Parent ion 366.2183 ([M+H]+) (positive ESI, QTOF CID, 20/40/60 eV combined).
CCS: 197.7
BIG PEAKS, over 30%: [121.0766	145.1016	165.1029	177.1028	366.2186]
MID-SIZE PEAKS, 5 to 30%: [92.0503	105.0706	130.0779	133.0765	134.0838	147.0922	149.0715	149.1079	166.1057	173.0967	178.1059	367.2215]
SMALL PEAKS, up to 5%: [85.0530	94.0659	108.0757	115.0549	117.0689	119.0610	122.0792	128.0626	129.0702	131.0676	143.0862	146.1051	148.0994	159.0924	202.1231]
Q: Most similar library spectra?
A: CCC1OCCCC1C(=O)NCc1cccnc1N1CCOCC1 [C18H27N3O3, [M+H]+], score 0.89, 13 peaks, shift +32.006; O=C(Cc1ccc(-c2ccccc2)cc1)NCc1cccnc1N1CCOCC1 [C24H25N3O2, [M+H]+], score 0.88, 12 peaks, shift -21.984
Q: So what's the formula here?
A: C22H27N3O2
Q: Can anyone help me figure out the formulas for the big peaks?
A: 177.1028 C10H13N2O+; 165.1029 C9H13N2O+; 149.0715 C8H9N2O+; 145.1016 C11H13+; 121.0766 C7H9N2+
Q: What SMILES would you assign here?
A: Cc1cc(C)cc(C2(C(=O)NCc3cccnc3N3CCOCC3)CC2)c1
